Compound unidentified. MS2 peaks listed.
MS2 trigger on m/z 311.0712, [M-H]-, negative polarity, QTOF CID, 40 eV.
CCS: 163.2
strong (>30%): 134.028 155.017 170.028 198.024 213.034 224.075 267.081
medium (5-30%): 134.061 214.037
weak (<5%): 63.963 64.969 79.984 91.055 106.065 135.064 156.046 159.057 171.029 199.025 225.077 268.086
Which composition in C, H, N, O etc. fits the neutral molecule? C13H16N2O5S. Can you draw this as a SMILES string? Cc1ccc(S(=O)(=O)N2CCC(C(=O)O)C2)cc1C(N)=O.
